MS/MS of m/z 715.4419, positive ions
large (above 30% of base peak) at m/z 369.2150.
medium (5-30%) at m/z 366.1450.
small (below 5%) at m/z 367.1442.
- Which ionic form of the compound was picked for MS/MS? [2M+Na]+
- Neutral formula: C20H30N2O3
- Which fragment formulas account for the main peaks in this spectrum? 369.2150 C20H30N2NaO3+
- Which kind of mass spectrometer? Bruker timsTOF Pro 2
- Energy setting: 40 eV
- Collision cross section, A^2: 269.2
